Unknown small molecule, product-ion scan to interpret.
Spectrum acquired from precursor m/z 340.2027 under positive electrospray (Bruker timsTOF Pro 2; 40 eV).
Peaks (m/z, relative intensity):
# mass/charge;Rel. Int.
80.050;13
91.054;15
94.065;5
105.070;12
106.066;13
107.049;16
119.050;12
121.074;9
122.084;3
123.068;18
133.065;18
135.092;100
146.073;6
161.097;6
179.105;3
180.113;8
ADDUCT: [M+H]+
FORMULA: C20H25N3O2
SMILES: CC(c1ccncc1)N(C)C(=O)NCc1ccccc1OCC1CC1
NAME: 3-{[2-(cyclopropylmethoxy)phenyl]methyl}-1-methyl-1-[1-(pyridin-4-yl)ethyl]urea
